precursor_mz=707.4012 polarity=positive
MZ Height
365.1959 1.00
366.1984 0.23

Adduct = [2M+Na]+
Neutral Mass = 342.2056
Formula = C19H26N4O2
Fragments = 365.1959 C19H26N4NaO2+
Instrument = Bruker timsTOF Pro 2
Collision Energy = 40 eV
Ccs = 271.9
